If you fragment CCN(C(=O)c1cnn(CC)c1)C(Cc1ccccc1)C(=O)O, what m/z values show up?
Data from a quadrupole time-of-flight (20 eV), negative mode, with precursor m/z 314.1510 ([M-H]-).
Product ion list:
91.0549(5)
95.0612(17)
147.0450(11)
166.0983(100)
242.1305(3)
314.1503(44)
Collision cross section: 245.5
